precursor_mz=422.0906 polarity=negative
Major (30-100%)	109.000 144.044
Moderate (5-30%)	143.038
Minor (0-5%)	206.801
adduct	[M-H]-
neutral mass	423.0977
formula	C18H16F3N5O2S
fragments	144.044 C9H6NO-
rdbe	12
smiles	c1(=O)[nH]cc(C(=O)N2CCCN(c3nnc(C(F)(F)F)s3)CC2)c2ccccc12
instrument	Bruker timsTOF Pro 2
collision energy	60 eV
ccs	216.2
